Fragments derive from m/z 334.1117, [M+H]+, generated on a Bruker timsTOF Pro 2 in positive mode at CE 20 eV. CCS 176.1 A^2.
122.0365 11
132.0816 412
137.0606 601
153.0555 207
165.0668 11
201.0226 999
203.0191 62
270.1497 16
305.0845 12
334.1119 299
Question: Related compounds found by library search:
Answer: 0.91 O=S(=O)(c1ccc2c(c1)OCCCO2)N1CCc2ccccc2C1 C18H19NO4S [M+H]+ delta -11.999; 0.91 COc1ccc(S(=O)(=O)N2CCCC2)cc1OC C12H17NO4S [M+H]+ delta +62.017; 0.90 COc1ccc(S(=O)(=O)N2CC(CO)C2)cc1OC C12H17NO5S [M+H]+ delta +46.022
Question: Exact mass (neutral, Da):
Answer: 333.1035
Question: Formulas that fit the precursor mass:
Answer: C17H19NO4S (+2.8 ppm), C18H12FN5O (+5.5 ppm), C12H17F2N5O2S (-8.0 ppm), C8H18F2N5O5P (+9.2 ppm); 67 CHNOPSFCl formulas within 10 ppm
Question: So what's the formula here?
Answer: C17H19NO4S
Question: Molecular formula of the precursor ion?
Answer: C17H20NO4S+
Question: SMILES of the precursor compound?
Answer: C1CN(S(=O)(=O)c2ccc(OC)c(OC)c2)Cc2ccccc21
